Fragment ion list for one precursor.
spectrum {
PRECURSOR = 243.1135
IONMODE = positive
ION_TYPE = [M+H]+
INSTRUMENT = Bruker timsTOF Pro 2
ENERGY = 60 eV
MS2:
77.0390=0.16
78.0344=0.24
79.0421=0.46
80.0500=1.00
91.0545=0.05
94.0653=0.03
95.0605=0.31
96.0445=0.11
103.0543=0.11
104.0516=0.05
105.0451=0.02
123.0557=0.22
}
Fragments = 123.0557 C6H7N2O+; 103.0543 C8H7+; 95.0605 C5H7N2+; 91.0545 C7H7+; 80.0500 C5H6N+; 79.0421 C5H5N+; 78.0344 C5H4N+; 77.0390 C6H5+
Formula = C14H14N2O2
Rdbe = 9
Groups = amide; alcohol; benzene ring; pyridine
Smiles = N(C(=O)c1ccncc1)C(CO)c1ccccc1
